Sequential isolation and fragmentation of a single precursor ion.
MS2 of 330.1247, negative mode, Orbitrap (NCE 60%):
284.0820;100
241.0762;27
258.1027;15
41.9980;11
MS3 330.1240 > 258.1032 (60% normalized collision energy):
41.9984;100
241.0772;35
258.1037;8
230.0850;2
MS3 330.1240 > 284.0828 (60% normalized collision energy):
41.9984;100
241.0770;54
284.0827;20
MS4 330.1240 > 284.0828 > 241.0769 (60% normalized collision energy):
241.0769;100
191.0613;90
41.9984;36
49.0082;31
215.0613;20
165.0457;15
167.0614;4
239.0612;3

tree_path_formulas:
C20H16N3O2- -(C3H4O2)-> C17H12N3-
C20H16N3O2- -(C2H6O)-> C18H10N3O- -(CHNO)-> C17H9N2-
Which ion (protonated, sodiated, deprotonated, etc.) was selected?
[M-H]-
Which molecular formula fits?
C20H17N3O2
Predicted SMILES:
CCOC(=O)Nc1cccc(-c2nccc3c2[nH]c2ccccc23)c1
